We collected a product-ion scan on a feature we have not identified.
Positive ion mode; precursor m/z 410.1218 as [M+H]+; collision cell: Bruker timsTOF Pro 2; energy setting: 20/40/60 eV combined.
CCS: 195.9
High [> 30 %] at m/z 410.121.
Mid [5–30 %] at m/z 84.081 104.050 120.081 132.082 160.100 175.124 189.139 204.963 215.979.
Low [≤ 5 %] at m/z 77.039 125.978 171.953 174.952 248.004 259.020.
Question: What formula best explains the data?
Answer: C18H23N3O4S2
Question: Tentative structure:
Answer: COC(=O)c1sccc1S(=O)(=O)NCCN1CCN(c2ccccc2)CC1
